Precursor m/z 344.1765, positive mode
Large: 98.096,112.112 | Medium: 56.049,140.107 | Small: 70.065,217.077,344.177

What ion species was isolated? [M+H]+
Which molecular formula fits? C19H22FN3O2
Proposed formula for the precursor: C19H23FN3O2+
Unsaturation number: 10
Report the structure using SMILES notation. Cc1cc(OCC(=O)N2CCC(C)CC2)nc(-c2ccc(F)cc2)n1
Name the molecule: 2-{[2-(4-FLUOROPHENYL)-6-METHYLPYRIMIDIN-4-YL]OXY}-1-(4-METHYLPIPERIDIN-1-YL)ETHAN-1-ONE
Instrument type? Orbitrap ID-X
Collision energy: NCE 45
